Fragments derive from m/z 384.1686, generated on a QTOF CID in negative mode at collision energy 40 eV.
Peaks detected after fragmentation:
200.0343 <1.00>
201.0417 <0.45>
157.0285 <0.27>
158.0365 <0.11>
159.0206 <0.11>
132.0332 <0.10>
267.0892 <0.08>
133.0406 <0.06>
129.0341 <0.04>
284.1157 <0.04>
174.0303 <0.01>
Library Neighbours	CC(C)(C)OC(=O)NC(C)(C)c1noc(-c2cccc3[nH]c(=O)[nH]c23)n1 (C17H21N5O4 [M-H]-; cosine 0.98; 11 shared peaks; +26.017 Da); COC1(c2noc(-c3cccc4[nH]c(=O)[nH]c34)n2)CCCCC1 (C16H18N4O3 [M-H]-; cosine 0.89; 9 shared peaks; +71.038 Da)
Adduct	[M-H]-
Candidate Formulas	C19H23N5O4 (+2.3 ppm), C17H31ClF2NO2P (+2.5 ppm), C9H21F6N9O (-3.8 ppm), C12H25F6N5S (+6.2 ppm); 76 CHNOPSFCl formulas within 10 ppm
Formula	C19H23N5O4
Fragments	267.0892 C14H11N4O2-, 201.0417 C9H5N4O2-, 159.0206 C8H3N2O2-, 158.0365 C8H4N3O-, 133.0406 C7H5N2O-
Smiles	o1nc(C2(NC(=O)OC(C)(C)C)CCCC2)nc1-c1cccc2[nH]c(=O)[nH]c12
